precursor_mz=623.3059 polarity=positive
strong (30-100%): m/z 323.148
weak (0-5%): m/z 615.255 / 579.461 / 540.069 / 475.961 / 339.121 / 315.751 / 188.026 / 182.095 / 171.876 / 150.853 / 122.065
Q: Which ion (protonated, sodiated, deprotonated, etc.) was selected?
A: [2M+Na]+
Q: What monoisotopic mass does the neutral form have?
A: 300.1586
Q: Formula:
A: C16H20N4O2
Q: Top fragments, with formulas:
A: 323.148 C16H20N4NaO2+
Q: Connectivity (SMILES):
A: COCCn1cc(NC(=O)N2CCc3ccccc3C2)cn1
Q: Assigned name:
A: N-[1-(2-methoxyethyl)-1H-pyrazol-4-yl]-1,2,3,4-tetrahydroisoquinoline-2-carboxamide
Q: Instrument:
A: Bruker timsTOF Pro 2
Q: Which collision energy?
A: 20 eV
Q: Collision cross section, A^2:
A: 234.1
